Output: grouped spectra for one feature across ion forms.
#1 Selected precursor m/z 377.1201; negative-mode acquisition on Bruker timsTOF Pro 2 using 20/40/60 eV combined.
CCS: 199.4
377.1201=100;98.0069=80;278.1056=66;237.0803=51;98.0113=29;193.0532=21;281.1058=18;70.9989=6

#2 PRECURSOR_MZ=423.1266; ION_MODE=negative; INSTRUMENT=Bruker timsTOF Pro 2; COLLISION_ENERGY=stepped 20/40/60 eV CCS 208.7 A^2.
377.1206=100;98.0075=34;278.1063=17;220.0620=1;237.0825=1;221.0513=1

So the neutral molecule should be 378.1274 from 377.1201 as [M-H]-, 378.1284 from 423.1266 as [M+HCOO]-.
formula	C18H23ClN4OS
fragments	from the [M+HCOO]- precursor, 377.1206 C18H22ClN4OS-; 278.1063 C14H17ClN3O-; 98.0075 C4H4NS-
smiles	c1(Cl)ccc(N2CCC(NC(=O)NC(C)(C)c3nc(C)cs3)C2)cc1
